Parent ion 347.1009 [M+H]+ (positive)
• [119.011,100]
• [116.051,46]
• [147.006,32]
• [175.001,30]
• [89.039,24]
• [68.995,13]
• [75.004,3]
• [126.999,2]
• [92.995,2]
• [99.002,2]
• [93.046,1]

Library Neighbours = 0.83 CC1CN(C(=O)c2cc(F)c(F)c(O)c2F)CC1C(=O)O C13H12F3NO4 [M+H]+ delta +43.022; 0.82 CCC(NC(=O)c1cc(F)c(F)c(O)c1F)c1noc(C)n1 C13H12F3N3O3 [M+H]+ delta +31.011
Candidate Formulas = C18H13F3N2O2 (+2.1 ppm), C13H14N8O2S (-7.0 ppm), C18H19O5P (-9.8 ppm); 102 CHNOPSFCl formulas within 10 ppm
Formula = C18H13F3N2O2
Fragments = 175.001 C7H2F3O2+, 147.006 C6H2F3O+, 119.011 C5H2F3+
Rdbe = 12
Smiles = N#Cc1ccc(CN(C(=O)c2cc(F)c(F)c(O)c2F)C2CC2)cc1
Instrument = Bruker timsTOF Pro 2
Collision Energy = 60 eV
Ccs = 180.2
